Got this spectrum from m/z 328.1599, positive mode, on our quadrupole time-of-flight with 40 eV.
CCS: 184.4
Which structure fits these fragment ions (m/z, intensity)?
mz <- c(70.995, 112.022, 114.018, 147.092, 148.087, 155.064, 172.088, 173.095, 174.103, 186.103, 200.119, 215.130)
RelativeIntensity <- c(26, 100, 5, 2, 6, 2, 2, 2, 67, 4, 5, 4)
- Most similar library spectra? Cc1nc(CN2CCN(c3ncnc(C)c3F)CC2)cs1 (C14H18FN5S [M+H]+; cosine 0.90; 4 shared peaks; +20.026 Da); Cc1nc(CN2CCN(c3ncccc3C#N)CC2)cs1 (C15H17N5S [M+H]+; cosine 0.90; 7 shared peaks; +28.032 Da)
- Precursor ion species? [M+H]+
- Neutral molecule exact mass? 327.1518
- Which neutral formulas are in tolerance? C11H20F3N5O3 (+2.4 ppm), C17H21N5S (+2.6 ppm), C13H27ClFN3OS (-6.5 ppm), C10H22FN5O6 (-8.5 ppm); 35 CHNOPSFCl formulas within 10 ppm
- Write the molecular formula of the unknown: C17H21N5S
- In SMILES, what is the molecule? Cc1cc(C)c(C#N)c(N2CCN(Cc3csc(C)n3)CC2)n1
